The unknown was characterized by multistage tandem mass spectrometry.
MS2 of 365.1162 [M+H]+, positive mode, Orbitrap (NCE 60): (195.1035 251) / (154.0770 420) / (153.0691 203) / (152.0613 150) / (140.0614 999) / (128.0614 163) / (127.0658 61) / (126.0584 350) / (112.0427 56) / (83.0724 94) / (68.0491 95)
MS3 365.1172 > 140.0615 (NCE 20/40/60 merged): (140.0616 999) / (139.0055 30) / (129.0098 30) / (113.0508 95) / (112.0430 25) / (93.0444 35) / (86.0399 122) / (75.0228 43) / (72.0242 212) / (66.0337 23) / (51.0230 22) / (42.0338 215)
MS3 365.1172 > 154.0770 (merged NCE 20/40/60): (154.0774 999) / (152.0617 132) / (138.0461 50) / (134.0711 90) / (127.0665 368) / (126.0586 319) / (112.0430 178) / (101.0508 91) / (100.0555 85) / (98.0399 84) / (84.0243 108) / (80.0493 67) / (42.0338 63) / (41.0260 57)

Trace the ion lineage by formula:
C17H19ClFN4O2+ -(C11H12ClNO2)-> C6H7FN3+
C17H19ClFN4O2+ -(C10H10ClNO2)-> C7H9FN3+
Formula: C17H18ClFN4O2
Smiles: Cc1ncnc(N2CCN(C(=O)COc3cccc(Cl)c3)CC2)c1F
